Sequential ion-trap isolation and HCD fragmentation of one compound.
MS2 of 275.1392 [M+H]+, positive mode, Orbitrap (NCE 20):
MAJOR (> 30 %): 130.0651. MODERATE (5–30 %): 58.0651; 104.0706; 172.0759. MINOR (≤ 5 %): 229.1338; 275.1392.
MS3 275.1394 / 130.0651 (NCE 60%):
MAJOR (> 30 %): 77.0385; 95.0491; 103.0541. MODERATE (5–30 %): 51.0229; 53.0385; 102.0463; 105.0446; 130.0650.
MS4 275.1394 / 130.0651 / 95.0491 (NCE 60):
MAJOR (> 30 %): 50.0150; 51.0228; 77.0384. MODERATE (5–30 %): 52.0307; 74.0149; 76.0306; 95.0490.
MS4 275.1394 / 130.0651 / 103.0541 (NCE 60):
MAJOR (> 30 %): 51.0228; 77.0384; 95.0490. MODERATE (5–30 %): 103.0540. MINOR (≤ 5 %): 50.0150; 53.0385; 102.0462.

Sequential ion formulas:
C15H19N2O3+, minus C6H11NO3 gives C9H8N+, minus CHN gives C8H7+
- So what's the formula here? C15H18N2O3
- Likely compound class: Carboxylic acids and derivatives / Amino acids, peptides, and analogues
- Write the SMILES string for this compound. CCC(NC(=O)CCc1c[nH]c2ccccc12)C(=O)O
